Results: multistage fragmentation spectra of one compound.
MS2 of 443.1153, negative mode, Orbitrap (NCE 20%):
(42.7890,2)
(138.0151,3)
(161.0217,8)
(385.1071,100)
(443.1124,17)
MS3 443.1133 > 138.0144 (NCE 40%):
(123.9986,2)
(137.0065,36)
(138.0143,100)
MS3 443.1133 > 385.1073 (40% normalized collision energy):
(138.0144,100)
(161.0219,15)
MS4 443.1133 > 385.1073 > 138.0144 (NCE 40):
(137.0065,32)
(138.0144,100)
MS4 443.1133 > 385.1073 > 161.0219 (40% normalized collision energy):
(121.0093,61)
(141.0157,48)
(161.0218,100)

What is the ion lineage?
C21H22F3O5S- -(C14H16F3O4)-> C7H6OS-
C21H22F3O5S- -(C2H2O2)-> C19H20F3O3S- -(C12H14F3O2)-> C7H6OS-
C21H22F3O5S- -(C2H2O2)-> C19H20F3O3S- -(C12H16O2S)-> C7H4F3O-
Adduct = [M-H]-
Formula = C21H23F3O5S
Smiles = CCOC(COc1ccc(C(F)(F)F)cc1)CSc1ccc(OCC(=O)O)c(C)c1
Name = Seladelpar
